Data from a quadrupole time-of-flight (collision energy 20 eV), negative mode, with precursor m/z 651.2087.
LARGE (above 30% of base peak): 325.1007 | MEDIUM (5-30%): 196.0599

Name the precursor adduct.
[2M-H]-
Monoisotopic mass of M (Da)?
326.1078
Provide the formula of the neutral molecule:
C15H16F2N2O4
Top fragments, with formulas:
325.1007 C15H15F2N2O4-
